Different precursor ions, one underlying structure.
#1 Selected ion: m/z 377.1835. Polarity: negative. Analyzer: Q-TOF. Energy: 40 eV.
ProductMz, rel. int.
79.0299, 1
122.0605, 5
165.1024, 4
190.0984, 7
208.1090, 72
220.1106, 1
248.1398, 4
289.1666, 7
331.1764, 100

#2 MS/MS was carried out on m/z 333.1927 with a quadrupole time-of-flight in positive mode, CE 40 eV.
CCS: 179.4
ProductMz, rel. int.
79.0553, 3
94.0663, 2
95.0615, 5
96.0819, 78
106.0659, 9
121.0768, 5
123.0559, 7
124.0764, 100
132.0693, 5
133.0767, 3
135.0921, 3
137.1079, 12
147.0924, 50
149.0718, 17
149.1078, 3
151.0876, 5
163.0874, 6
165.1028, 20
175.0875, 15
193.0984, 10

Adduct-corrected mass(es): 332.1853 from 377.1835 as [M+HCOO]-; 332.1854 from 333.1927 as [M+H]+.
Anyone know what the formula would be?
C17H24N4O3
Assign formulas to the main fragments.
from the [M+H]+ precursor, 165.1028 C9H13N2O+; 149.0718 C8H9N2O+; 147.0924 C9H11N2+; 124.0764 C7H10NO+; 96.0819 C6H10N+
Connectivity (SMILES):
Cn1cc(C(=O)NC2CC(=O)N(C3CC3)C2)c(C2CCOCC2)n1
